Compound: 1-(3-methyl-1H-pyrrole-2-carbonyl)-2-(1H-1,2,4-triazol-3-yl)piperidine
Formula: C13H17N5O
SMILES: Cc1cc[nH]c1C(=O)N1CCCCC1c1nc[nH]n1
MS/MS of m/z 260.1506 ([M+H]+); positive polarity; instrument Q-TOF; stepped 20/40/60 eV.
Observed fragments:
70.041 7
84.082 32
108.047 7
136.088 3
153.114 100
Collision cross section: 155.3
